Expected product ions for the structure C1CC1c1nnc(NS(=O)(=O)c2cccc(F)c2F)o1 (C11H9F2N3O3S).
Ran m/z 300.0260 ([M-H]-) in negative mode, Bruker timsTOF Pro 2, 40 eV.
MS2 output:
# >30%
113.021; 216.989
# 5-30%
93.015; 150.023; 153.027; 176.983
# <5%
73.009; 103.969; 129.016
CCS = 161.8
